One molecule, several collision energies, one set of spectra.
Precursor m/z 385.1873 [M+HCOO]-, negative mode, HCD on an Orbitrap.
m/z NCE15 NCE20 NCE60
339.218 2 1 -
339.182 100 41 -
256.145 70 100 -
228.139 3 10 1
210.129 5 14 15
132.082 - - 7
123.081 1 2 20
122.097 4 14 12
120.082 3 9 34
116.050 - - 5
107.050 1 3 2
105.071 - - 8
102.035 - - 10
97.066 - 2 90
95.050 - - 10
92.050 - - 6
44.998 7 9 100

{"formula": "C19H24N4O2", "smiles": "O=C(NC1CC1)C(c1ccccc1)n1cc(C2(O)CCCCC2)nn1"}
